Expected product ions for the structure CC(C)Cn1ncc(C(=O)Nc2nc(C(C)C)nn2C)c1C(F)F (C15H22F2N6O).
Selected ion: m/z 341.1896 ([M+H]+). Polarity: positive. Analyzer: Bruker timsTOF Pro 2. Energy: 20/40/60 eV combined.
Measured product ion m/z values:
peak_list <- data.frame(mz = c(98.004, 122.035, 125.015, 145.021, 187.062, 201.082, 203.093, 230.091, 245.115, 301.178, 321.184, 341.190),
  relInt = c(4, 6, 11, 100, 6, 15, 5, 3, 41, 44, 21, 62))
